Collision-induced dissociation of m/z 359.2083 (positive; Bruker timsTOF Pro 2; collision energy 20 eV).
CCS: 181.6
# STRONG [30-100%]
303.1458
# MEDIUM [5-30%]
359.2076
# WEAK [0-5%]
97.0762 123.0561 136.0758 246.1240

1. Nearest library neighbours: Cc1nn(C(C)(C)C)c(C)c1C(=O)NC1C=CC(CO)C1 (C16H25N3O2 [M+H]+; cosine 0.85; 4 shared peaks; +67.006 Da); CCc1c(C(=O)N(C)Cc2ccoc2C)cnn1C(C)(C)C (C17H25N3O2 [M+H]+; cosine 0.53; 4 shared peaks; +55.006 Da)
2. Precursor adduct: [M+H]+
3. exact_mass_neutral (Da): 358.2005
4. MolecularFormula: C19H26N4O3
5. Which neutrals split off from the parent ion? C4H8 (butene) to 303.1458
6. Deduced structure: Cc1cc(OCC(N)=O)ccc1NC(=O)c1c(C)nn(C(C)(C)C)c1C
